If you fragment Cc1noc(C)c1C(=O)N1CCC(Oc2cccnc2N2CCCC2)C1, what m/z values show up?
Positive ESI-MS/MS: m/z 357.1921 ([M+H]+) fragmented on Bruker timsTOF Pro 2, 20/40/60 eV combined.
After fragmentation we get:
mz & rel_int \\
82.0290 & 22 \\
96.0446 & 2 \\
111.0558 & 4 \\
123.0558 & 33 \\
124.0397 & 17 \\
135.0557 & 2 \\
163.0871 & 17 \\
165.1028 & 76 \\
193.0981 & 7 \\
357.1933 & 100 \\
CCS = 182.9
